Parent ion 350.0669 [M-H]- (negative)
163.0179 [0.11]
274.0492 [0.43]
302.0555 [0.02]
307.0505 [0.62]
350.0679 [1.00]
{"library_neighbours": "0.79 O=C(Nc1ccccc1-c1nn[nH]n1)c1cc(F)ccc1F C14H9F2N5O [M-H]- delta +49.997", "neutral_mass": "351.0743", "formula": "C15H9F4N5O", "fragments": "163.0179 C7H3F4-", "smiles": "n1nc(-c2ccccc2NC(=O)c2cccc(C(F)(F)F)c2F)n[nH]1", "instrument": "Bruker timsTOF Pro 2", "collision_energy": "20 eV", "ccs": "172.2"}
